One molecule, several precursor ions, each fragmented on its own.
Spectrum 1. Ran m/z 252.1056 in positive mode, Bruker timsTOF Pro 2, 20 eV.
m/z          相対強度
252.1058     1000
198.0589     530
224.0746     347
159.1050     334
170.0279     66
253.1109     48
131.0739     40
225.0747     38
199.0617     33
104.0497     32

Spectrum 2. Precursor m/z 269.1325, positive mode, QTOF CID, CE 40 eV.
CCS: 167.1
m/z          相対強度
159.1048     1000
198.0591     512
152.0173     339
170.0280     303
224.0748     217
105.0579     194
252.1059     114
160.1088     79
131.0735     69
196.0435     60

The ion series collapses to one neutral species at 268.1249 from 252.1056 as [M+H-NH3]+, 268.1252 from 269.1325 as [M+H]+.
formula	C13H20N2O2S
fragments	from the [M+H-NH3]+ precursor, 224.0746 C11H14NO2S+; 198.0589 C9H12NO2S+; 170.0279 C7H8NO2S+; 159.1050 C11H13N+; 131.0739 C9H9N+
smiles	CCS(=O)(=O)c1ccc(N2CCC(N)CC2)cc1
